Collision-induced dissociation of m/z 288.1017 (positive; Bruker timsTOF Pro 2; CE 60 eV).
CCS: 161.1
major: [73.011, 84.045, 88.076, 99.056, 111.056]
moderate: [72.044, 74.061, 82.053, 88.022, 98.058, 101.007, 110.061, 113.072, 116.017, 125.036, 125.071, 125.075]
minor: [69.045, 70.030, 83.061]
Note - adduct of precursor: [M+H]+
Formula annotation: C11H17N3O4S
Contained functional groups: amide; thioether
Give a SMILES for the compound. CON(C)C(=O)CSC(C)C(=O)Nc1cc(C)on1
Give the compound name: 2-({[methoxy(methyl)carbamoyl]methyl}sulfanyl)-N-(5-methyl-1,2-oxazol-3-yl)propanamide
